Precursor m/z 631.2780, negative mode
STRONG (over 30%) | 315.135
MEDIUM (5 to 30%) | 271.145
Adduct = [2M-H]-
Formula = C17H20N2O4
Fragments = 315.135 C17H19N2O4-, 271.145 C16H19N2O2-
Name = 3-(4-cyclopropaneamidopiperidine-1-carbonyl)benzoic acid
Smiles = C1CC(NC(=O)C2CC2)CCN1C(=O)c1cccc(C(=O)O)c1
Instrument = Bruker timsTOF Pro 2
Collision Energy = 40 eV
Ccs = 258.3
